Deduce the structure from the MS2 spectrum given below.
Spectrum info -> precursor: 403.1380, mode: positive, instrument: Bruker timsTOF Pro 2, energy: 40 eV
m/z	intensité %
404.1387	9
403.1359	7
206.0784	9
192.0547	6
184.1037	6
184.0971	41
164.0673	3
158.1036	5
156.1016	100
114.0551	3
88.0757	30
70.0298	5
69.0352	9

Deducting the [M+Na]+ adduct from the precursor gives 403.1380 - 22.9892 = 380.1488 Da.
There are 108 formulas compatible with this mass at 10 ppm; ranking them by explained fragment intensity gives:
C20H20N4O4 +0.9 ppm, 96%
C13H20N10O2S -1.0 ppm, 96%
C14H26Cl2N6O2 -1.7 ppm, 96%
C17H21FN4O5 -2.2 ppm, 96%
C12H24N6O6S +2.6 ppm, 96%
Candidate C20H20N4O4 preferred (+0.9 ppm, RDBE 13); candidates such as C13H20N10O2S achieve the same coverage only with more heteroatom kinds.
Product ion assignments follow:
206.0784 C9H13NNaO3+, loss of C11H7N3O
192.0547 C12H6N3+, loss of C8H14NNaO4
184.0971 C9H14NO3+, loss of C11H6N3NaO
156.1016 C8H14NO2+, loss of C12H6N3NaO2
88.0757 C4H10NO+, loss of C16H10N3NaO3
70.0298 C3H4NO+, loss of C17H16N3NaO3
69.0352 C4H5O+, loss of C16H15N4NaO3
Suggested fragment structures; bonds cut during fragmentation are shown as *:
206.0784 *C1CCC(C(=O)N2CCOCC2)O1
184.0971 *C1CCC(C(=O)N2CCOCC2)O1
156.1016 *CCC(*)C(=O)N1CCOCC1
88.0757 *N1CCOCC1
Compound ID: rac-1-{5-[(2R,5S)-5-(morpholine-4-carbonyl)oxolan-2-yl]-1,2,4-oxadiazol-3-yl}isoquinoline; molecular formula C20H20N4O4; SMILES O=C(C1CCC(c2nc(-c3nccc4ccccc34)no2)O1)N1CCOCC1
